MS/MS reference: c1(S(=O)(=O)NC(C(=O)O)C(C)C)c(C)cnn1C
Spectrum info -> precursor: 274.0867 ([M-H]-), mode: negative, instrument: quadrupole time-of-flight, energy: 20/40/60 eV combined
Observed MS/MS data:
Abundant, over 30%: 159.023 [C5H7N2O2S-]	174.035 [C5H8N3O2S-]	274.087 [C10H16N3O4S-]
Less abundant, 5 to 30%: 77.965 [NO2S-]	95.061 [C5H7N2-]
Low abundance, up to 5%: 68.050 [C4H6N-]
